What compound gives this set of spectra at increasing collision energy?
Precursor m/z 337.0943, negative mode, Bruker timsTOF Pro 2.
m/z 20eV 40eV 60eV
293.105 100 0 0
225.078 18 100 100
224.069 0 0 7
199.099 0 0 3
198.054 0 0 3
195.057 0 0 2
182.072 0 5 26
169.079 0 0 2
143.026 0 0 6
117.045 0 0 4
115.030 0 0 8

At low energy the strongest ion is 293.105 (C16H13N4O2-), but at high energy 225.078 (C12H9N4O-) outgrows it.
1. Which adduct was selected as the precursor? [M-H]-
2. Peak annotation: 293.105 C16H13N4O2-; 225.078 C12H9N4O-; 182.072 C11H8N3-
3. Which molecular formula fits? C17H14N4O4
4. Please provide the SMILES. O=C(O)c1ccc(C(=O)Nc2cccc(-c3nc(C4CC4)n[nH]3)c2)o1
